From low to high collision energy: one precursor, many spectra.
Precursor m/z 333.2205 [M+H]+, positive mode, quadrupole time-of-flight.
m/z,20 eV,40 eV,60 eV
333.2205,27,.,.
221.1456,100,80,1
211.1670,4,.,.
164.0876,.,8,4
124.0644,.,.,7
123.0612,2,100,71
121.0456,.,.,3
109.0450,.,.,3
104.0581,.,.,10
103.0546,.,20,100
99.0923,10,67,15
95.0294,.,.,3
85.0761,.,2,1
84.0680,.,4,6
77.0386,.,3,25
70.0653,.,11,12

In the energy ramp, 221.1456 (C13H18FN2+) starts as the base peak and 103.0546 (C8H7+) ends as it.
Identify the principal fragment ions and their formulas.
221.1456 C13H18FN2+, 123.0612 C8H8F+, 103.0546 C8H7+, 99.0923 C5H11N2+, 77.0386 C6H5+, 70.0653 C4H8N+
Empirical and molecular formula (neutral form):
C17H25FN6
Propose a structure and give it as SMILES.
CC(c1cccc(F)c1)N1CCN(Cc2nnnn2C(C)C)CC1
Library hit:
1-[1-(3-fluorophenyl)ethyl]-4-{[1-(propan-2-yl)-1H-1,2,3,4-tetrazol-5-yl]methyl}piperazine
